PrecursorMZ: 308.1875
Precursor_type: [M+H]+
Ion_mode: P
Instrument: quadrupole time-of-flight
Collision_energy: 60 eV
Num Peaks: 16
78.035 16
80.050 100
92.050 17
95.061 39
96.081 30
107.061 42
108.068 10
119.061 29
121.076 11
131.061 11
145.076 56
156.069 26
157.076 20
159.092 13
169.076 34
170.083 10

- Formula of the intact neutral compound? C18H21N5
- Degree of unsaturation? 11
- Annotation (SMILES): Nc1cc(CN2CCC(c3nc4ccccc4[nH]3)CC2)ccn1
- Substance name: 4-{[4-(1H-1,3-benzodiazol-2-yl)piperidin-1-yl]methyl}pyridin-2-amine
